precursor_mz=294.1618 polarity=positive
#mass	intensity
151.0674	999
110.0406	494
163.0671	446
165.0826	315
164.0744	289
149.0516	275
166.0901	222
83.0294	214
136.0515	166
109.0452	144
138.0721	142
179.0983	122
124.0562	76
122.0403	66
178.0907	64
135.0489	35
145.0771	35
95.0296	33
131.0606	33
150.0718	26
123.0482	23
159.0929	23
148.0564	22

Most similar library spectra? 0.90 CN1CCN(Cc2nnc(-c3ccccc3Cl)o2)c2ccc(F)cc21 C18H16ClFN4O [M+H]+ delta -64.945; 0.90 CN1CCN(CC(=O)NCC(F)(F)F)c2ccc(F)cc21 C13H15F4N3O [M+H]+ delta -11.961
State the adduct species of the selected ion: [M+H]+
Formulas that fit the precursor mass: C15H20FN3O2 (+1.9 ppm), C12H21F2N3O3 (-2.0 ppm), C10H20F5N3O (+6.4 ppm), C10H23N5O3S (+8.1 ppm); 14 CHNOPSFCl formulas within 10 ppm
Molecular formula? C15H20FN3O2
Which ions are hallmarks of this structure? 109.0452 = fluorobenzyl
Assigned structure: CN1CCN(CC(=O)N2CCOCC2)c2cc(F)ccc21
What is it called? 2-(7-fluoro-4-methyl-1,2,3,4-tetrahydroquinoxalin-1-yl)-1-(morpholin-4-yl)ethan-1-one
Instrument: Bruker timsTOF Pro 2
Which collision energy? 60 eV
Collision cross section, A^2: 166.9
